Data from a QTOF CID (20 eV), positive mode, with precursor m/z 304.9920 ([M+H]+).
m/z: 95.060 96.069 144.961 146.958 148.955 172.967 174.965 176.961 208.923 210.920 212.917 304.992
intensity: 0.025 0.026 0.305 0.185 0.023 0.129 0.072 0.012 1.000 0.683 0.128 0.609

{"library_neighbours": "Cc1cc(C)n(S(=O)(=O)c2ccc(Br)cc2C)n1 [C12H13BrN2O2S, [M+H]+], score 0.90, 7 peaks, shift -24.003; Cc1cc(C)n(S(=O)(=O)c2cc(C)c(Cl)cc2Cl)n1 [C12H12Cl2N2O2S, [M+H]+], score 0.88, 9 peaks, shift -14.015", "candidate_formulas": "C14H3ClF2N2O2 (-1.3 ppm), C7H13O7PS2 (+2.3 ppm), C11H10Cl2N2O2S (+2.4 ppm), C9H6ClFN4O3S (+4.6 ppm), C14H8O4S2 (-5.5 ppm); 68 CHNOPSFCl formulas within 10 ppm", "formula": "C11H10Cl2N2O2S", "groups": "benzene ring, pyrazole, aryl chloride", "smiles": "Cc1cc(C)n(S(=O)(=O)c2ccc(Cl)c(Cl)c2)n1"}
